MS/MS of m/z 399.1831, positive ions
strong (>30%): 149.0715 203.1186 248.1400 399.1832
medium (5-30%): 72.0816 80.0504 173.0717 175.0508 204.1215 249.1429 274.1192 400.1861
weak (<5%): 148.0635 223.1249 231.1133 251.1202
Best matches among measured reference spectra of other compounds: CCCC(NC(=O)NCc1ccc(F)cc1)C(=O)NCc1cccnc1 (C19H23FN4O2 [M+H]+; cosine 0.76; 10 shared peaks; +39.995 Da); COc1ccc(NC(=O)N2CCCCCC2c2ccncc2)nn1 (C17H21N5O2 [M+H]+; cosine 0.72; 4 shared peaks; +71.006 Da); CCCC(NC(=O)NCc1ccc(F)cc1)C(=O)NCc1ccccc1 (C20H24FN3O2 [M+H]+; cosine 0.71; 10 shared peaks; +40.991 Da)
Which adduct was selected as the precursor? [M+H]+
Give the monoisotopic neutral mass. 398.1754
Assigned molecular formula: C21H23FN4O3
Ion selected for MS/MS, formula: C21H24FN4O3+
In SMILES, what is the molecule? CCCC(NC(=O)NCc1ccc(F)cc1)C(=O)Nc1ccc2nc(C)oc2c1
Which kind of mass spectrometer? Bruker timsTOF Pro 2
CE: 20/40/60 eV combined
CCS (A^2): 196.7
